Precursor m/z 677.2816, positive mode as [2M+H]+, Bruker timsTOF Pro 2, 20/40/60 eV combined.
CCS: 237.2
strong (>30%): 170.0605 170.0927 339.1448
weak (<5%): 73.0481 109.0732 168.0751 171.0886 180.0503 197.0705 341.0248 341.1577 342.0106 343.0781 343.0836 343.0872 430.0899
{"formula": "C18H18N4O3", "fragments": "339.1448 C18H19N4O3+, 170.0927 C7H12N3O2+, 170.0605 C11H8NO+", "smiles": "N#Cc1cccc(C2CC2C(=O)N2CCC(c3n[nH]c(=O)o3)CC2)c1", "name": "rac-3-[(1R,2R)-2-[4-(5-oxo-4,5-dihydro-1,3,4-oxadiazol-2-yl)piperidine-1-carbonyl]cyclopropyl]benzonitrile"}
